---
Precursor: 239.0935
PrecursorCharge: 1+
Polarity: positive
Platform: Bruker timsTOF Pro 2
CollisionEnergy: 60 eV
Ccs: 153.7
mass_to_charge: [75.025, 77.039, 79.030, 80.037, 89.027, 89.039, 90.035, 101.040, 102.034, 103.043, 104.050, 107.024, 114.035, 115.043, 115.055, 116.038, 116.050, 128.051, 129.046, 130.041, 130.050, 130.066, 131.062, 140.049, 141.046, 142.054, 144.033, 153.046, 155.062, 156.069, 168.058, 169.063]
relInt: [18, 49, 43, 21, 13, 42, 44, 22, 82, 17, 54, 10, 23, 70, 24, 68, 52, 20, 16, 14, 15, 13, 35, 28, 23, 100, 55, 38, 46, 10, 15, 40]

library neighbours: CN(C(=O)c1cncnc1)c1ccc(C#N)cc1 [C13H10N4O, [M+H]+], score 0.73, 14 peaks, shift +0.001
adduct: [M+H]+
formula: C13H10N4O
groups: amide, nitrile, benzene ring, pyrimidine
smiles: c1(N(C)C(=O)c2cncnc2)ccccc1C#N
name: N-(2-cyanophenyl)-N-methylpyrimidine-5-carboxamide
